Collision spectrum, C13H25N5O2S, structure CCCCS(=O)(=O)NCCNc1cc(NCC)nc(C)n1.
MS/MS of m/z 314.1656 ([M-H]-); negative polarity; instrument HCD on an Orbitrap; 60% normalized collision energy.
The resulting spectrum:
Peak: 79.9806, Intensity: 1.000 [H2NO2S-]
Peak: 151.0981, Intensity: 0.662 [C7H11N4-]
Peak: 136.0430, Intensity: 0.541 [C4H10NO2S-]
Peak: 194.1402, Intensity: 0.348 [C9H16N5-]
Peak: 63.9619, Intensity: 0.338 [O2S-]
Peak: 147.0430, Intensity: 0.249
Peak: 78.9727, Intensity: 0.176 [HNO2S-]
Peak: 174.0301, Intensity: 0.159
Peak: 123.0670, Intensity: 0.141 [C5H7N4-]
Peak: 61.9700, Intensity: 0.103 [NOS-]
Peak: 122.0591, Intensity: 0.101 [C5H6N4-]
Peak: 165.1138, Intensity: 0.049 [C8H13N4-]
Peak: 137.0824, Intensity: 0.046 [C6H9N4-]
Peak: 82.0404, Intensity: 0.042
Peak: 131.0242, Intensity: 0.040
Peak: 69.0452, Intensity: 0.038
Peak: 110.0717, Intensity: 0.033 [C5H8N3-]
Peak: 135.0670, Intensity: 0.026 [C6H7N4-]
Peak: 177.1139, Intensity: 0.024 [C9H13N4-]
Peak: 166.1088, Intensity: 0.024 [C7H12N5-]
